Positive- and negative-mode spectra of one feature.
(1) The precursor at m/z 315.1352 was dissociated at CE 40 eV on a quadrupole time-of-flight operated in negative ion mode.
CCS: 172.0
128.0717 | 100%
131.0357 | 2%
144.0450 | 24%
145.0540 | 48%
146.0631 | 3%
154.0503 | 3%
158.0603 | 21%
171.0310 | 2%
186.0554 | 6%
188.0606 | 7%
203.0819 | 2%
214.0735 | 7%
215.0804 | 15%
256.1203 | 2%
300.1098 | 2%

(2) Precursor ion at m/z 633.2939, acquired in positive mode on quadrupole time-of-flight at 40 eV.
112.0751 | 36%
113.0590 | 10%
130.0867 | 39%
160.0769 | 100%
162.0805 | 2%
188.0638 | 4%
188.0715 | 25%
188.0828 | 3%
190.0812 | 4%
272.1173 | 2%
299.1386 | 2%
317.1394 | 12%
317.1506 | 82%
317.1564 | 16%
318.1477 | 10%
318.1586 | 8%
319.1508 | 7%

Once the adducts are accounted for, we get 316.1425 from 315.1352 as [M-H]-, 316.1433 from 633.2939 as [2M+H]+.
{"formula": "C17H20N2O4", "fragments": "from the [M-H]- precursor, 215.0804 C12H11N2O2-, 158.0603 C10H8NO-, 145.0540 C9H7NO-, 144.0450 C9H6NO-, 128.0717 C6H10NO2-", "smiles": "COc1ccc2[nH]cc(CC(=O)NC3CC(CC(=O)O)C3)c2c1", "name": "2-{3-[2-(5-methoxy-1H-indol-3-yl)acetamido]cyclobutyl}acetic acid"}
